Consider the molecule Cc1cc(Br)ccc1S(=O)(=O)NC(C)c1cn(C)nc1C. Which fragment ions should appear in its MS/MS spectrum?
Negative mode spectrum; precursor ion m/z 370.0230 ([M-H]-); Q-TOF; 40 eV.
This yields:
78.9191 405 Br-
95.0610 28 C5H7N2-
168.9650 98 C7H6Br-
209.9925 21
232.9267 166 C7H6BrO2S-
247.9383 999 C7H7BrNO2S-
273.9547 107 C9H9BrNO2S-
370.0225 140 C14H17BrN3O2S-
CCS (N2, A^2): 173.7
